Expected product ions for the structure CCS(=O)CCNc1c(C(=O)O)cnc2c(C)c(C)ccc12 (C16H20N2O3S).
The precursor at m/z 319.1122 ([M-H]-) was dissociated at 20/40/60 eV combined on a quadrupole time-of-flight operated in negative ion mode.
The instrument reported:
169.0768 | 0.050; 170.0867 | 0.060; 171.0931 | 1.000; 197.1081 | 0.073; 215.0827 | 0.058; 241.0978 | 0.060; 319.1116 | 0.073
CCS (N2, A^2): 189.5
